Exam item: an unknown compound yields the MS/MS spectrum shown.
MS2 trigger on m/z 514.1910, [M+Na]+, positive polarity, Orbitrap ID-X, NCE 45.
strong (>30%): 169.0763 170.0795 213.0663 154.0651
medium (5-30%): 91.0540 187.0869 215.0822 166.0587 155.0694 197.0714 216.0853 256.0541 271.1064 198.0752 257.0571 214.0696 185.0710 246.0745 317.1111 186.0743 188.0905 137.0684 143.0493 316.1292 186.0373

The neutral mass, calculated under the [M+Na]+ assumption, is 514.1910 - 22.9892 = 491.2018 Da.
A 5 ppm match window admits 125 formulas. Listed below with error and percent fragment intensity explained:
C18H25F4N9O3 +0.3 ppm, 97%
C22H29N5O8 +0.3 ppm, 100%
C23H33N5O3S2 -1.4 ppm, 98%
Tie-break: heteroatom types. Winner C22H29N5O8 (+0.3 ppm, RDBE 11); runner-up C23H33N5O3S2 needs more element kinds.
Breaking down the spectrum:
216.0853 C8H11N5NaO+, loss of C14H18O7
215.0822 C12H11N2O2+, loss of C10H18N3NaO6
213.0663 C12H9N2O2+, loss of C10H20N3NaO6
197.0714 C12H9N2O+, loss of C10H20N3NaO7
187.0869 C11H11N2O+, loss of C11H18N3NaO7
166.0587 C5H9N3NaO2+, loss of C17H20N2O6
91.0540 C7H7+, loss of C15H22N5NaO8; benzyl/tropylium
For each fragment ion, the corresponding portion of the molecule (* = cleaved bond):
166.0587 *C(C)C(=O)NN(*)CC(N)=O
91.0540 *Cc1ccccc1
The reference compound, CCOC(=O)C=CC(=O)N(CC(N)=O)NC(=O)C(C)NC(=O)C(C)NC(=O)OCc1ccccc1, has the formula C22H29N5O8.
